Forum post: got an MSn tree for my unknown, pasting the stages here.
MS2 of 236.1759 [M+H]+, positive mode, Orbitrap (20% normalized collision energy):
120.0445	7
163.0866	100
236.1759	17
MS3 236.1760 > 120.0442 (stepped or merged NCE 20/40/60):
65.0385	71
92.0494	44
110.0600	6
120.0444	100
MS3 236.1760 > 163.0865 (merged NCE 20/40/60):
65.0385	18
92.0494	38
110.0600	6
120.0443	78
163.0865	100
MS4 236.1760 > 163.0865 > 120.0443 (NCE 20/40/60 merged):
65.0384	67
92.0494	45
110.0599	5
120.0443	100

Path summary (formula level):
C13H22N3O+ -(C6H16N2)-> C7H6NO+
C13H22N3O+ -(C4H11N)-> C9H11N2O+ -(C2H5N)-> C7H6NO+
Formula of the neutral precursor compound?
C13H21N3O
Class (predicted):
Benzoic acids and derivatives
Annotation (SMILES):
CCN(CC)CCNC(=O)c1ccc(N)cc1
Which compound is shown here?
Procainamide
